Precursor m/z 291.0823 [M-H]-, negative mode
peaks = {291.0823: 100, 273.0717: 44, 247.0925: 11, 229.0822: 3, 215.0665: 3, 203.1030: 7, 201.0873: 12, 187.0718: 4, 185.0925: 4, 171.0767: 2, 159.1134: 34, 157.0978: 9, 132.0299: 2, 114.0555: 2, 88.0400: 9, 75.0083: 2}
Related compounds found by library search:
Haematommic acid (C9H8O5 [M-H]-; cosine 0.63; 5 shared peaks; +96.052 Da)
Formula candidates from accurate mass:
C11H14F6O2 (-0.8 ppm), C11H17FN2O4S (+0.9 ppm), C14H13F5O (+3.2 ppm), C10H16N2O8 (-3.7 ppm), C13H19Cl2FN2 (-4.6 ppm); 24 CHNOPSFCl formulas within 5 ppm
Molecular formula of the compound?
C10H16N2O8
Hydrogen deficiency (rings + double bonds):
4
Can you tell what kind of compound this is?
Organic acids and derivatives > Carboxylic acids and derivatives > Tetracarboxylic acids and derivatives
NP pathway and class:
Amino acids and Peptides > Small peptides
Assigned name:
EDTA
Q: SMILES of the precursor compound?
O=C(O)CN(CCN(CC(=O)O)CC(=O)O)CC(=O)O
Instrument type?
Orbitrap ID-X
Energy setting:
20% (normalized)
